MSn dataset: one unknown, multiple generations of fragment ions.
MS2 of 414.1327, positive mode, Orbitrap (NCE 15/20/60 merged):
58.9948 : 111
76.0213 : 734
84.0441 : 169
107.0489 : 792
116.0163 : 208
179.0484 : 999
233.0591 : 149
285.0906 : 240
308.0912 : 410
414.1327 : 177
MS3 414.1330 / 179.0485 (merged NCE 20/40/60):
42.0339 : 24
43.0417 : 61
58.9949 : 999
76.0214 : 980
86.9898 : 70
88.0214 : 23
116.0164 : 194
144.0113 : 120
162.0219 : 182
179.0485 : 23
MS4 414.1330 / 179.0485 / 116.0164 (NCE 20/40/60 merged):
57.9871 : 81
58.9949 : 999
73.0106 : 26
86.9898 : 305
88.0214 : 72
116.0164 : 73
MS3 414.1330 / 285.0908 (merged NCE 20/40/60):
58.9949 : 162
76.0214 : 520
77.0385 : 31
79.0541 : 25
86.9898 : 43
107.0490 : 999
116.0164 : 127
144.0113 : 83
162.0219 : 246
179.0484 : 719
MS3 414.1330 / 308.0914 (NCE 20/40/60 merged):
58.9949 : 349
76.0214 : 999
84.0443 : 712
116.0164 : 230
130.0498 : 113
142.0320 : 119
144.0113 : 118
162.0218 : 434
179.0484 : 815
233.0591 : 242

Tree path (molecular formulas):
C17H24N3O7S+, minus C12H13NO4 gives C5H11N2O3S+, minus CH5NO2 gives C4H6NOS+
C17H24N3O7S+, minus C5H7NO3 gives C12H17N2O4S+
C17H24N3O7S+, minus C7H6O gives C10H18N3O6S+
Q: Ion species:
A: [M+H]+
Q: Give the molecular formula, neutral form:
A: C17H23N3O7S
Q: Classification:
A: Carboxylic acids and derivatives
Q: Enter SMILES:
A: NC(CCC(=O)NC(CSCc1ccc(O)cc1)C(=O)NCC(=O)O)C(=O)O
Q: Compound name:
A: S-(4-Hydroxybenzyl)glutathione
